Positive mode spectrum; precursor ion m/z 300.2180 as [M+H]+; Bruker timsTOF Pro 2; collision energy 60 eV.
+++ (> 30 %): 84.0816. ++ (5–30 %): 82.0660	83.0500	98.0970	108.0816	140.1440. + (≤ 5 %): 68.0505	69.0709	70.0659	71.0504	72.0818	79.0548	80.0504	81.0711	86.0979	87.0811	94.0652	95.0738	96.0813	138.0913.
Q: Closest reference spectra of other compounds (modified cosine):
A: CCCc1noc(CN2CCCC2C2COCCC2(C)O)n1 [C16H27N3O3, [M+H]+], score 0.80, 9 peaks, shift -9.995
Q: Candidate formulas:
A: C16H29NO4 (+3.6 ppm), C16H30ClN3 (-7.0 ppm), C11H27F2N5O2 (-8.5 ppm); 7 CHNOPSFCl formulas within 10 ppm
Q: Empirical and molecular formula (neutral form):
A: C16H29NO4
Q: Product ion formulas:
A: 140.1440 C9H18N+; 108.0816 C7H10N+; 98.0970 C6H12N+; 84.0816 C5H10N+; 82.0660 C5H8N+
Q: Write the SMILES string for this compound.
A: CCCCC(C(=O)OC)N1CC(C)(C)OC2(CCOC2)C1
